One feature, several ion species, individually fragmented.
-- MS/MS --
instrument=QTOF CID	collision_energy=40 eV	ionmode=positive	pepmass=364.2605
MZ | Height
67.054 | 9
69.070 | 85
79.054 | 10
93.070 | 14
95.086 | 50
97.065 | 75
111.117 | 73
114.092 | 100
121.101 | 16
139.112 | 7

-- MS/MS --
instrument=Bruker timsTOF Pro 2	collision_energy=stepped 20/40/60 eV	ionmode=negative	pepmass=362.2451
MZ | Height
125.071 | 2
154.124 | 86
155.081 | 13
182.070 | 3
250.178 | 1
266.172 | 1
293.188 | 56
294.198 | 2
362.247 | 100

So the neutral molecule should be 363.2532 from 364.2605 as [M+H]+; 363.2524 from 362.2451 as [M-H]-.
Formula: C20H33N3O3
Fragments: from the [M-H]- precursor, 293.188 C16H25N2O3-, 154.124 C9H16NO-
Smiles: CC1CCCC(CC(=O)NC(c2nc(C(C)C)no2)C2CCOCC2)C1
